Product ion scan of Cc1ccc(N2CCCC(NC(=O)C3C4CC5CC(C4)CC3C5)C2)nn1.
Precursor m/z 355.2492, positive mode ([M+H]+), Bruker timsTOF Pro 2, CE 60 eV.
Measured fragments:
67.055	8	C5H7+
77.039	9
79.055	16	C6H7+
81.070	6	C6H9+
82.066	3	C5H8N+
91.055	9
93.070	32	C7H9+
95.061	9	C5H7N2+
97.077	3	C5H9N2+
105.070	2	C8H9+
107.086	23	C8H11+
110.072	6	C5H8N3+
122.072	31	C6H8N3+
134.072	10	C7H8N3+
135.117	80	C10H15+
148.087	35	C8H10N3+
176.119	100	C10H14N3+
193.145	50	C10H17N4+
246.187	3	C16H24NO+
CCS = 190.0
